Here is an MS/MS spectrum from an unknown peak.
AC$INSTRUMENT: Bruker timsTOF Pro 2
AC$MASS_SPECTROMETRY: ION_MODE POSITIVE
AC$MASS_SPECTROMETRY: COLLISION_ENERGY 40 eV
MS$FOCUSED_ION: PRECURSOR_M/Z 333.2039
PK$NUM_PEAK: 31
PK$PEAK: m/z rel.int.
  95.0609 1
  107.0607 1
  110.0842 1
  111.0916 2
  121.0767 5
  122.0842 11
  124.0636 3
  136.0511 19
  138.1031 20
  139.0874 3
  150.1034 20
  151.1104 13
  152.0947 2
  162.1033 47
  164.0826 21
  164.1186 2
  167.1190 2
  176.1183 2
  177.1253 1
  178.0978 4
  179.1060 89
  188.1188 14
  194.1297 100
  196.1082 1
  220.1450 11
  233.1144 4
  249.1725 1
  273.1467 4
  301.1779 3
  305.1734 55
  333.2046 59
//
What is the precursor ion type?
[M+H]+
Neutral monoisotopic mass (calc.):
332.1961
Composition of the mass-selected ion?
C16H25N6O2+
What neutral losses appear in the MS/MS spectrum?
C2H4 (ethylene) to 305.1734
From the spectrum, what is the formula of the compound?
C16H24N6O2
Anyone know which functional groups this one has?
methoxy; pyrrolidine; pyrimidine
Assigned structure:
CCc1nc(C)cc(N2CC(OC)CC2c2n[nH]c(=O)n2CC)n1
